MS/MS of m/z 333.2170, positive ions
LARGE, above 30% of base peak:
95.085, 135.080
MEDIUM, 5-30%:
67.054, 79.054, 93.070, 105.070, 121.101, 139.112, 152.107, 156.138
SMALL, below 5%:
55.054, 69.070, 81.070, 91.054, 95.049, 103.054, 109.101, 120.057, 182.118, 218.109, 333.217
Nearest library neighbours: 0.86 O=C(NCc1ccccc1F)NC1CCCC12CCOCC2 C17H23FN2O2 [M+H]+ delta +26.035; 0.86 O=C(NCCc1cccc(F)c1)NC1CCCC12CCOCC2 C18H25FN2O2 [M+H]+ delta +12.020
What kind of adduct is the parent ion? [M+H]+
Give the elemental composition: C19H28N2O3
Main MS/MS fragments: 156.138 C9H18NO+; 135.080 C9H11O+; 95.085 C7H11+
Connectivity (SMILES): COc1cc(CNC(=O)NC2CCCC23CCOCC3)ccc1C
Instrument: Orbitrap ID-X
CE: merged NCE 20/30/60
